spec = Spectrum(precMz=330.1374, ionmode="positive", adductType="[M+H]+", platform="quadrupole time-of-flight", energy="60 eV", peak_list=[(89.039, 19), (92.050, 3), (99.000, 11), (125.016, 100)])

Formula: C18H20ClN3O
Fragments: 125.016 C7H6Cl+; 89.039 C7H5+
Diagnostic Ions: 125.016 = chlorobenzyl
Rdbe: 10
Smiles: Cc1cnccc1C(=O)N1CCN(Cc2ccc(Cl)cc2)CC1
